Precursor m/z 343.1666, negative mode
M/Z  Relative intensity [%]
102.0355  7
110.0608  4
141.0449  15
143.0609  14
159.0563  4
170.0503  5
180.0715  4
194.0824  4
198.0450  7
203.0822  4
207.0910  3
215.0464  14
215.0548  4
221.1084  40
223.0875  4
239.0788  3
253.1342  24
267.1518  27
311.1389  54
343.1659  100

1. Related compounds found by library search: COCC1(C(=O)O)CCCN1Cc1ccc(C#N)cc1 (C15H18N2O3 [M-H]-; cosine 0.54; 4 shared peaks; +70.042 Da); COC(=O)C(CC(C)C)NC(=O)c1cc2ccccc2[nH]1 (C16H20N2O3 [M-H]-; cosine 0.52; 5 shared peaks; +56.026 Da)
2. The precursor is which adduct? [M-H]-
3. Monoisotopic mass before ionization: 344.1736
4. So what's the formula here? C19H24N2O4
5. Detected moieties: ester, amide, methoxy, benzene ring, indole
6. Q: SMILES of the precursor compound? CCOC1CC(CC(=O)Nc2c(C(=O)OC)n(C)c3ccccc23)C1
7. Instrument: Bruker timsTOF Pro 2
8. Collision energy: 20/40/60 eV combined
9. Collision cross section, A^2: 188.5
